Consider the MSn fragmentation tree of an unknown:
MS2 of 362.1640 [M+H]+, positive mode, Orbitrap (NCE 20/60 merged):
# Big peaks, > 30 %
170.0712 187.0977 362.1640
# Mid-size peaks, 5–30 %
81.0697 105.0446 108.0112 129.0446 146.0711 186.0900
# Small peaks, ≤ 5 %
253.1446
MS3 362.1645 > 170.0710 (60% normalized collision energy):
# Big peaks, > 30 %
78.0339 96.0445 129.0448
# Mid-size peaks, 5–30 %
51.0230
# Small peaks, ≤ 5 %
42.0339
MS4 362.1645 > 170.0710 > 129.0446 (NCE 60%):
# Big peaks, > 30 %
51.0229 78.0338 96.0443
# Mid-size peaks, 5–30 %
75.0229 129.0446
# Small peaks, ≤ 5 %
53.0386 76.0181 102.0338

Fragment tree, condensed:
C17H24N5O2S+ -(C7H16N2O2S)-> C10H8N3+ -(C2H3N)-> C8H5N2+
formula: C17H23N5O2S
smiles: Cc1nc(NC2CCCC2CNS(C)(=O)=O)cc(-c2ccccn2)n1
